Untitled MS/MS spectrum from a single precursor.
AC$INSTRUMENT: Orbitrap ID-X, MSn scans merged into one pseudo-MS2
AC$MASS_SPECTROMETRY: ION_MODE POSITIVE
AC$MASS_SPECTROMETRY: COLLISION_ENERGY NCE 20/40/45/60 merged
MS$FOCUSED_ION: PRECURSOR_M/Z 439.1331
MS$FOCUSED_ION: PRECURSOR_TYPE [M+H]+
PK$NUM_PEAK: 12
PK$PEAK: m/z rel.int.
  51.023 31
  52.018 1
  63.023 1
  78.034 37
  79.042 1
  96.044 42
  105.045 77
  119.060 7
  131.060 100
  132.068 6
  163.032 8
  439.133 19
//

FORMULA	C24H18N6OS
GROUPS	methoxy, thioether, benzene ring, pyridine, imidazole, pyrimidine
SMILES	COc1ccc(-c2nc3ccccc3c3nnc(SCc4cn5ccccc5n4)n23)cc1
NAME	3-[({IMIDAZO[1,2-A]PYRIDIN-2-YL}METHYL)SULFANYL]-5-(4-METHOXYPHENYL)-[1,2,4]TRIAZOLO[4,3-C]QUINAZOLINE
